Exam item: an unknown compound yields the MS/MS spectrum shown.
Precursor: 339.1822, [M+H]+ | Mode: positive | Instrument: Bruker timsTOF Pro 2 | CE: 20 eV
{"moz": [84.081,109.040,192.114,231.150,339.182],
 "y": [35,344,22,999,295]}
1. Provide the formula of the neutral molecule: C19H22N4O2
2. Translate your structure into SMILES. COc1ccc2[nH]cc(C3CCN(C(=O)c4cn[nH]c4C)CC3)c2c1
